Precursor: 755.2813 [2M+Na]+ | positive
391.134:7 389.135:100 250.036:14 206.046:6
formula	C17H23ClN4O3
rdbe	8
smiles	CC1CCC(NC(=O)c2nc(N3CCCC3)ncc2Cl)(C(=O)O)CC1
instrument	Bruker timsTOF Pro 2
collision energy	40 eV
ccs	280.8
